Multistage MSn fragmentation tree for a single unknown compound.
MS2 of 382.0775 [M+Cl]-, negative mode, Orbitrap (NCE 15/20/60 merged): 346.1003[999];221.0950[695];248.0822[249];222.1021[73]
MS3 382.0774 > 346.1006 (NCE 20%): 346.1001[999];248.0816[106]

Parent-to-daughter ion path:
C20H17ClN3OS- -(ClH)-> C20H16N3OS-
formula	C20H17N3OS
smiles	Cc1ccc2nc(-c3ccc(NC(=O)Cc4cccs4)cc3)[nH]c2c1
